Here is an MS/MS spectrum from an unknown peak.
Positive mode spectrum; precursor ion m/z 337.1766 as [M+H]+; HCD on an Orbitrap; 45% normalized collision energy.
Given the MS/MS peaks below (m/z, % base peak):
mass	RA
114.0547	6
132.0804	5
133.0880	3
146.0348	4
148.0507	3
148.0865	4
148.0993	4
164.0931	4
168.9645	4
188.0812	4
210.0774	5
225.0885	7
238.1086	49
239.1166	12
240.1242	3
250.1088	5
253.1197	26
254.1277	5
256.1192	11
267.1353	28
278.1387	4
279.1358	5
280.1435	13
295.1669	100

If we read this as [M+H]+, the neutral should be 337.1766 - 1.0073 = 336.1693 Da.
With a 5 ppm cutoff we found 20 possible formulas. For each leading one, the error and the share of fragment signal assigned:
C10H24N8O3S +0.3 ppm, 93%
C14H25FN2O6 -1.0 ppm, 89%
C10H21F5N6O -1.1 ppm, 84%
C18H20N6O -1.6 ppm, 97%
Best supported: C18H20N6O, mass error -1.6 ppm, RDBE 12.
Fragment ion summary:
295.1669 C16H19N6+, loss of ketene (C2H2O)
279.1358 C15H15N6+, loss of C3H6O
267.1353 C14H15N6+, loss of C4H6O
253.1197 C13H13N6+, loss of C5H8O
238.1086 C13H12N5+, loss of C5H9NO
210.0774 C11H8N5+, loss of C7H13NO
132.0804 C9H10N+, loss of C9H11N5O
Record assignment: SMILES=CCn1cnc2c(Nc3ccc(N(C(C)=O)C4CC4)cc3)ncnc21; formula=C18H20N6O
